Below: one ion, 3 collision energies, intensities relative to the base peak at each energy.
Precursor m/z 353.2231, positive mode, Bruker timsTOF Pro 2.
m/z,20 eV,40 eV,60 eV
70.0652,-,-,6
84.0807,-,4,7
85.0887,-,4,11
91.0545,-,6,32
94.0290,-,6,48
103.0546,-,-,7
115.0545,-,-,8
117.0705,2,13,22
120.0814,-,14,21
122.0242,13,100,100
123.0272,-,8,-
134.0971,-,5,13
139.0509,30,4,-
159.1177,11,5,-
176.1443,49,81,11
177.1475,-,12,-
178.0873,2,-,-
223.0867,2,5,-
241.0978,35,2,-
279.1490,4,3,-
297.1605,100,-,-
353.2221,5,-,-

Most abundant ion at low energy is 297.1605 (C18H21N2O2+); at high energy it is 122.0242 (C6H4NO2+).
Adduct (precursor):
[M+H]+
From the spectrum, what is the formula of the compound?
C22H28N2O2
Assigned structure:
CC(C)(C)n1cccc(C(=O)NC2(Cc3ccccc3)CC2(C)C)c1=O
